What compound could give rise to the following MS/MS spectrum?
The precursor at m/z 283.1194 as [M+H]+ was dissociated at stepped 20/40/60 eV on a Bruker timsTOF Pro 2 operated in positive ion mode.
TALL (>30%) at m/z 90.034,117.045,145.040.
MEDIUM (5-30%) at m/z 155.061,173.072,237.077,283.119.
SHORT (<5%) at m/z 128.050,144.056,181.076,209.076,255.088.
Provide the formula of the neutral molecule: C15H14N4O2. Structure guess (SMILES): c12cccc(C(=O)Nc3cccnc3OCC)c1[nH]nc2.
